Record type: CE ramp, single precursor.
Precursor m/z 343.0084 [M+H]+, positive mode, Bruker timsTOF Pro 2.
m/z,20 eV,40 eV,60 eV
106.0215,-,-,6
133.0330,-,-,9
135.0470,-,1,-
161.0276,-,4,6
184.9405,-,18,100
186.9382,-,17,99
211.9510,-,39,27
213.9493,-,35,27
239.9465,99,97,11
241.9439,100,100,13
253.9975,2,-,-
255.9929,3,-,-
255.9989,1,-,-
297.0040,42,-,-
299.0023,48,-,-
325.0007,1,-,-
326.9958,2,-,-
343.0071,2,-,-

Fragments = 297.0040 C12H11BrFN2O+; 239.9465 C9H4BrFNO+; 211.9510 C8H4BrFN+
Formula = C13H12BrFN2O3
Smiles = CCC(NC(=O)c1cc2c(F)c(Br)ccc2[nH]1)C(=O)O
